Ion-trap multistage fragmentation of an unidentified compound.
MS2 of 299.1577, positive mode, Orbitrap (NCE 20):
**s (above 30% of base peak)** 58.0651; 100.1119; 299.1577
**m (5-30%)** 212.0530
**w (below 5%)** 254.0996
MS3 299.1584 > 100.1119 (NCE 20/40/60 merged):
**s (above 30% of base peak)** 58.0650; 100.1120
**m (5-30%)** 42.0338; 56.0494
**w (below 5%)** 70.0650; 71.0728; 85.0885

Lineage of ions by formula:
C18H23N2S+ -(C12H9NS)-> C6H14N+
1. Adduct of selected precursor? [M+H]+
2. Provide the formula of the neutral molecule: C18H22N2S
3. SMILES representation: CC(CN(C)C)CN1c2ccccc2Sc2ccccc21
4. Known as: trimeprazine
